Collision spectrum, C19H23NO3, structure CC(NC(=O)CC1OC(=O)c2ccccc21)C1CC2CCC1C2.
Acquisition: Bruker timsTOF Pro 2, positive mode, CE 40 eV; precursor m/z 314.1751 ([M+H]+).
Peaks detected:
strong (>30%): 131.050 [C9H7O+] 81.071 [C6H9+] 133.029 [C8H5O2+]
medium (5-30%): 103.055 [C8H7+] 149.060 [C9H9O2+] 123.118 [C9H15+] 175.040 [C10H7O3+] 79.056 [C6H7+]
Ion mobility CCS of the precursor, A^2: 180.1
